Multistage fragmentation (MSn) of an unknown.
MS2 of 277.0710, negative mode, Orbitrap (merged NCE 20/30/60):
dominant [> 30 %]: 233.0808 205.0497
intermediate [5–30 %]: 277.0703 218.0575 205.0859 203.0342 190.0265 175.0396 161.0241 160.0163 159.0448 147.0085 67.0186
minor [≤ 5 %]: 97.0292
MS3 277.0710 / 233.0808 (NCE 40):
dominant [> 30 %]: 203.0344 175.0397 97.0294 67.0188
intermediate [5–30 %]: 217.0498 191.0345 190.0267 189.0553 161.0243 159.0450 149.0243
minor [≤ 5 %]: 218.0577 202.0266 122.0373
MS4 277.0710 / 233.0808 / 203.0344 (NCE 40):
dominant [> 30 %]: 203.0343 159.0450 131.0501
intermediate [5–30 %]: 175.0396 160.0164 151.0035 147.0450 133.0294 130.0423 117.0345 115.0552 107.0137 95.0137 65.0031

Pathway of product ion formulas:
C14H13O6-, minus CO2 gives C13H13O4-, minus C2H6 gives C11H7O4-
1. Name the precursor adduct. [M-H]-
2. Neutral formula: C14H14O6
3. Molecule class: 1-benzopyrans
4. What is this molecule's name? 3-(5,7-dimethoxy-4-oxochromen-2-yl)propanoic acid
5. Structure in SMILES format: COc1cc(OC)c2c(=O)cc(CCC(=O)O)oc2c1
